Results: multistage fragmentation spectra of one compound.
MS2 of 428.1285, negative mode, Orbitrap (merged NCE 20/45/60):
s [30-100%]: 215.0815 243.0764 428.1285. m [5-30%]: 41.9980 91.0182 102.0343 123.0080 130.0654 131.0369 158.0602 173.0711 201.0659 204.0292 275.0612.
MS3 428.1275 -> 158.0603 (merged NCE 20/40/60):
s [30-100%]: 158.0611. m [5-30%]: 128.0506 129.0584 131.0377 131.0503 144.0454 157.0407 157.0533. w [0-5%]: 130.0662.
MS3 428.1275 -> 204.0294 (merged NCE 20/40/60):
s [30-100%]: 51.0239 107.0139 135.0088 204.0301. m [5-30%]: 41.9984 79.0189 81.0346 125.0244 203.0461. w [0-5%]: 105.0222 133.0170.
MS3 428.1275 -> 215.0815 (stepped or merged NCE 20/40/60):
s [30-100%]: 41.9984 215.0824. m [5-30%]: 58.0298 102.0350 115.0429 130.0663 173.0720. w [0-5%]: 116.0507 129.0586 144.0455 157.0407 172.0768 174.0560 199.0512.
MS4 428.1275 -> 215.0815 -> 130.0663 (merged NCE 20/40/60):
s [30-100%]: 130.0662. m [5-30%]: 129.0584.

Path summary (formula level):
C21H22N3O5S- -(C9H11NO3S)-> C12H11N2O2-
How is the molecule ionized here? [M-H]-. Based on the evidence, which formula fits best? C21H23N3O5S. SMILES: COc1ccc(-c2c(C)noc2NC(C)=O)cc1S(=O)(=O)N(C)c1ccc(C)cc1. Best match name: N-(4-{4-METHOXY-3-[METHYL(4-METHYLPHENYL)SULFAMOYL]PHENYL}-3-METHYL-1,2-OXAZOL-5-YL)ACETAMIDE.
